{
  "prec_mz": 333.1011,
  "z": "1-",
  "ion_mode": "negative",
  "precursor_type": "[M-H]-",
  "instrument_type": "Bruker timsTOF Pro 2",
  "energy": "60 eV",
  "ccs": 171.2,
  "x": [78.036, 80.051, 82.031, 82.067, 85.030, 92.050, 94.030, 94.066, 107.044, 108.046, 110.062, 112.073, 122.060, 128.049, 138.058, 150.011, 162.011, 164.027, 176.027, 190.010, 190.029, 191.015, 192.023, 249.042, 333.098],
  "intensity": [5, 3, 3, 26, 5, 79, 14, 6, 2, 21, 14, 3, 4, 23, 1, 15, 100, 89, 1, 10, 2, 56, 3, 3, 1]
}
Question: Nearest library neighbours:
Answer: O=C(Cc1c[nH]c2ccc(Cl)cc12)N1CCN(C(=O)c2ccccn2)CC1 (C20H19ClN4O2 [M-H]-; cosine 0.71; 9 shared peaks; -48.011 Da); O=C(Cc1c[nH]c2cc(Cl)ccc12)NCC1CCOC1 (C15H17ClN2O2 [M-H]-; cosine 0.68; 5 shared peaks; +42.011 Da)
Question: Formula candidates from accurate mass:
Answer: C17H19ClN2O3 (-0.1 ppm), C12H22ClF3N2OS (-2.9 ppm), C15H23FO3S2 (+3.3 ppm), C23H14N2O (-6.7 ppm), C17H19ClF4 (-8.3 ppm); 80 CHNOPSFCl formulas within 10 ppm
Question: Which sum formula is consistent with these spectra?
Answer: C17H19ClN2O3
Question: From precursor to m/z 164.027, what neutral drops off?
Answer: C8H11NO3
Question: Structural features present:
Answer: amide, benzene ring, indole, morpholine, aryl chloride
Question: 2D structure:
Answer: c1c(Cl)ccc2[nH]cc(CC(=O)N3CCOC4(CCOC4)C3)c12
